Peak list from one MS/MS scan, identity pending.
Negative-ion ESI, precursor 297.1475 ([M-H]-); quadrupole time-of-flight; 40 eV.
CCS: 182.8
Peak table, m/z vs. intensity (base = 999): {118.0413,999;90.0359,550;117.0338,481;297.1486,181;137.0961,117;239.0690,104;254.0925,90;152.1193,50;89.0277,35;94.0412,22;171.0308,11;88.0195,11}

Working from [M-H]-: M = 297.1475 + 1.0073 = 298.1548 Da.
Formula: C15H18N6O, +1.9 ppm, RDBE 10 (one of 29 candidates at 10 ppm).
Breaking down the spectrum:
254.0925 C12H10N6O-, loss of C3H7
239.0690 C11H7N6O-, loss of C4H10
152.1193 C8H14N3-, loss of C7H3N3O
118.0413 C6H4N3-, loss of C9H13N3O
Substructures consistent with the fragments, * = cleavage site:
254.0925 *Cc1cc(NC(=O)c2ccc3[nH]nnc3c2)n(C)n1
239.0690 *c1cc(NC(=O)c2ccc3[nH]nnc3c2)n(C)n1
152.1193 *Nc1cc(CC(C)C)nn1C
118.0413 *c1ccc2[nH]nnc2c1
Structure: CC(C)Cc1cc(NC(=O)c2ccc3[nH]nnc3c2)n(C)n1 (C15H18N6O).
